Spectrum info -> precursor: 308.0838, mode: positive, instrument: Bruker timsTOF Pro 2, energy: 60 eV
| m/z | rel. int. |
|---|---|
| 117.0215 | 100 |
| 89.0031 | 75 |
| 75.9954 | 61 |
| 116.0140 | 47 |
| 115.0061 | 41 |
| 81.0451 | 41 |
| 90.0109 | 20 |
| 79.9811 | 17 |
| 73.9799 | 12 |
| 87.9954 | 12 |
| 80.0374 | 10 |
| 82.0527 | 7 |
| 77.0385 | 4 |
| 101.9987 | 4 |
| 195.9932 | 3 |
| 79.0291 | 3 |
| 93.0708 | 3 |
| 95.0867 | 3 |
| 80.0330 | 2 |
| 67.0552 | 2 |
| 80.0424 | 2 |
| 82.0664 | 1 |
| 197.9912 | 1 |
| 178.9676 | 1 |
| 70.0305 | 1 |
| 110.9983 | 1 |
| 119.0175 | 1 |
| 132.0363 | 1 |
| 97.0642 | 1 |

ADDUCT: [M+H]+
FORMULA: C11H18ClN3O3S
SMILES: C1(O)(CNS(=O)(=O)c2c(Cl)cnn2C)CCCCC1
NAME: 4-chloro-N-[(1-hydroxycyclohexyl)methyl]-1-methyl-1H-pyrazole-5-sulfonamide
